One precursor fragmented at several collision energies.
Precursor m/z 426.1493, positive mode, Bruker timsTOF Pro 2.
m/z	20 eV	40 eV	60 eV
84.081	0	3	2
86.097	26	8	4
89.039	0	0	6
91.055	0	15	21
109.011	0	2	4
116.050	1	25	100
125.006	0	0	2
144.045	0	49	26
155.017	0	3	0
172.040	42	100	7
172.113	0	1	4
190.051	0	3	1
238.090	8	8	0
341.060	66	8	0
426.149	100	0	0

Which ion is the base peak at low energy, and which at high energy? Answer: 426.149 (C22H24N3O4S+) and 116.050 (C8H6N+), respectively.
1. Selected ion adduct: [M+H]+
2. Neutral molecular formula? C22H23N3O4S
3. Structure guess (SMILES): O=C(NCc1ccccc1S(=O)(=O)N1CCCCC1)c1cc(O)nc2ccccc12
